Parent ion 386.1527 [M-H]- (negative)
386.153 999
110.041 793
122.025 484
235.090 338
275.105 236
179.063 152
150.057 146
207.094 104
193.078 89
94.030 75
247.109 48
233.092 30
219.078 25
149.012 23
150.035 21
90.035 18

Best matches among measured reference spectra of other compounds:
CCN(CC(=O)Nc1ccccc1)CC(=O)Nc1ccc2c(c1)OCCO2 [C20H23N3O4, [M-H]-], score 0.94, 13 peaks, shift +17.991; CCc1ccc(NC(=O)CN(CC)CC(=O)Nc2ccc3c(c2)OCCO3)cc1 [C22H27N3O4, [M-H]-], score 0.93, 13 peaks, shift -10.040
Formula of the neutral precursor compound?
C20H22FN3O4
Composition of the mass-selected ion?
C20H21FN3O4-
What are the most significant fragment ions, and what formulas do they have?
275.105 C14H15N2O4-; 235.090 C12H12FN2O2-; 207.094 C11H12FN2O-; 193.078 C10H10FN2O-; 179.063 C9H8FN2O-; 150.057 C8H8NO2-; 122.025 C6H4NO2-; 110.041 C6H5FN-
Structure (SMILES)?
CCN(CC(=O)Nc1ccc(F)cc1)CC(=O)Nc1ccc2c(c1)OCCO2
Which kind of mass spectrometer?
Bruker timsTOF Pro 2
Which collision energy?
20/40/60 eV combined
Collision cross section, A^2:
196.6
